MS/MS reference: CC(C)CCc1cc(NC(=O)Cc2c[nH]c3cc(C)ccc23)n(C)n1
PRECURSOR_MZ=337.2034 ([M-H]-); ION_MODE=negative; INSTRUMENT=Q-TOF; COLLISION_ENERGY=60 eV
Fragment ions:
mz,intensity,formula
94.042,161,C4H4N3-
130.066,24,C9H8N-
142.067,167,C10H8N-
144.081,193,C10H10N-
151.112,999,
164.119,119,C9H14N3-
166.134,86,C9H16N3-
